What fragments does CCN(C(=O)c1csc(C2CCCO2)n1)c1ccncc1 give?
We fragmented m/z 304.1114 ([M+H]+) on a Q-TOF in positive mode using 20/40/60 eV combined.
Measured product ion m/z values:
ions <- data.frame(productMz = c(71.049, 111.001, 163.033, 181.044, 182.028, 183.040, 209.075, 211.071, 304.112),
  abundance = c(23, 3, 6, 100, 7, 6, 100, 5, 20),
  ion = c("C4H7O+", NA, "C8H7N2S+", "C8H9N2OS+", "C8H8NO2S+", NA, "C10H13N2OS+", NA, "C15H18N3O2S+"))
CCS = 173.5
